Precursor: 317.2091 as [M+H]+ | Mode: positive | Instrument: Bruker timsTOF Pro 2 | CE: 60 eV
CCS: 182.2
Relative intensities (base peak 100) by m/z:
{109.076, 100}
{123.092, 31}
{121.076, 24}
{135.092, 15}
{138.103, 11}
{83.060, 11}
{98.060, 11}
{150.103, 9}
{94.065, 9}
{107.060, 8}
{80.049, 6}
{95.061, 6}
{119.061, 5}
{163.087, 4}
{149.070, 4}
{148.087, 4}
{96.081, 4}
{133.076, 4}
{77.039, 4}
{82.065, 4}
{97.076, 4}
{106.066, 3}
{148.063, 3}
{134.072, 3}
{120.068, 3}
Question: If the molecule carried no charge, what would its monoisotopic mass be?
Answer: 316.2012
Question: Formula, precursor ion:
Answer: C16H25N6O+
Question: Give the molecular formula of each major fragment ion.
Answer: 150.103 C8H12N3+, 138.103 C7H12N3+, 135.092 C8H11N2+, 123.092 C7H11N2+, 121.076 C7H9N2+, 109.076 C6H9N2+, 98.060 C5H8NO+, 83.060 C4H7N2+
Question: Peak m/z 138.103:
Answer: C7H12N3+
Question: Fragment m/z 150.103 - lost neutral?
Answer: C8H13N3O
Question: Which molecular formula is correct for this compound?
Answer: C16H24N6O
Question: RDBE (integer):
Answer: 8
Question: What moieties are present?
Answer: amide, secondary amine, pyrrolidine, pyrazole
Question: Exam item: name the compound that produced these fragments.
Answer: (3R,4S)-4-(1,5-dimethyl-1H-pyrazol-4-yl)-N-[2-(4-methyl-1H-pyrazol-1-yl)ethyl]pyrrolidine-3-carboxamide
Question: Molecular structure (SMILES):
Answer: Cc1cnn(CCNC(=O)C2CNCC2c2cnn(C)c2C)c1
